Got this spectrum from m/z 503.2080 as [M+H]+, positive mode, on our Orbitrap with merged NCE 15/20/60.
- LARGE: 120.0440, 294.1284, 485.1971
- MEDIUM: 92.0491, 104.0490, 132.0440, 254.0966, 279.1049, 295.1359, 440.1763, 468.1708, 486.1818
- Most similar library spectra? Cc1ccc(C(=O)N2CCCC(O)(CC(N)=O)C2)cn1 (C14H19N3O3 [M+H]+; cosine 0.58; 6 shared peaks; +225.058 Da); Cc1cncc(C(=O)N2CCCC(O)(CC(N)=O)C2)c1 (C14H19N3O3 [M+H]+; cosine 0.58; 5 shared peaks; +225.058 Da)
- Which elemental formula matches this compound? C31H26N4O3
- Top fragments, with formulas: 485.1971 C31H25N4O2+; 468.1708 C31H22N3O2+; 440.1763 C30H22N3O+; 295.1359 C22H17N+; 294.1284 C22H16N+
- Top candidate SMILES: Cc1c(-c2ccc(C(N)=O)c3[nH]c4cc(C(C)(C)O)ccc4c23)cccc1-n1cnc2ccccc2c1=O
